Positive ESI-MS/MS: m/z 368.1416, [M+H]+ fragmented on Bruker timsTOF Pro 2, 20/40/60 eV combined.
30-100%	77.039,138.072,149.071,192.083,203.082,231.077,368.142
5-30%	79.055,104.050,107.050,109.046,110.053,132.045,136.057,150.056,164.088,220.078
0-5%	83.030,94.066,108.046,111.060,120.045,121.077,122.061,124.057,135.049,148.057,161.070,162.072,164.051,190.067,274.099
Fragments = 231.077 C12H11N2O3+, 149.071 C8H9N2O+, 138.072 C8H9FN+
Diagnostic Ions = 109.046 = fluorobenzyl
Formula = C20H18FN3O3
Smiles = Cc1cc(N2CC(c3nc(COc4ccccc4)no3)CC2=O)ccc1F
